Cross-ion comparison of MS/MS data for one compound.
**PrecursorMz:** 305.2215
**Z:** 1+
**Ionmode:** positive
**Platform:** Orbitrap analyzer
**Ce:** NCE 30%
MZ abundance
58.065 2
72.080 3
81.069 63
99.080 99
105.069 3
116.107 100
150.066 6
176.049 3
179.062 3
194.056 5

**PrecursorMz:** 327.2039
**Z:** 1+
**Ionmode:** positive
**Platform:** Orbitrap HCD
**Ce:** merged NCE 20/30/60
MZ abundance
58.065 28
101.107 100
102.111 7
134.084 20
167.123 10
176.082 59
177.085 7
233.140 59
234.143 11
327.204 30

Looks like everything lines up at 304.2142 from 305.2215 as [M+H]+, 304.2147 from 327.2039 as [M+Na]+ neutral.
Molecular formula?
C18H28N2O2
Interpreted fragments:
from the [M+H]+ precursor, 116.107 C6H14NO+; 99.080 C6H11O+; 81.069 C6H9+
Q: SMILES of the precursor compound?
Cc1ccccc1C(C)(C)CNC(=O)NC1CCCOCC1
